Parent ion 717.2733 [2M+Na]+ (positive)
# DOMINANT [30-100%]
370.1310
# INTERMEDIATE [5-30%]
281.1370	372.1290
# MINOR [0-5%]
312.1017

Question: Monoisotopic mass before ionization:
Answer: 347.1416
Question: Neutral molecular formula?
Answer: C16H21N5O2S
Question: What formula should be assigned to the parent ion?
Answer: C32H42N10NaO4S2+
Question: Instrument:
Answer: Bruker timsTOF Pro 2
Question: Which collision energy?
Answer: 20/40/60 eV combined
Question: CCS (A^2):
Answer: 266.9
